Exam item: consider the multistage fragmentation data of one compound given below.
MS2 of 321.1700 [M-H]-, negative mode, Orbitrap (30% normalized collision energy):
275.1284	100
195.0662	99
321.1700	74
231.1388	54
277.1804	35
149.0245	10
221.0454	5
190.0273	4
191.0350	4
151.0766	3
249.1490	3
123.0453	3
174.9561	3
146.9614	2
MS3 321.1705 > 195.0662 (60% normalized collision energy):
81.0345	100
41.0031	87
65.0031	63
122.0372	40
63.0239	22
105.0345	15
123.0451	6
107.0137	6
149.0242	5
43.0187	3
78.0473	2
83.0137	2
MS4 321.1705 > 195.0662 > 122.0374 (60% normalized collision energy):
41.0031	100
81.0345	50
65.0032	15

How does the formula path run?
C18H25O5- -(C8H14O)-> C10H11O4- -(C3H5O2)-> C7H6O2-
Deduce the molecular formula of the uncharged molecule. C18H26O5
Structure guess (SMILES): CCCCCCCC(=O)c1c(O)cc(O)cc1CC(=O)OCC
Title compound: Cytosporone b
Taxonomic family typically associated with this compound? Diaporthaceae
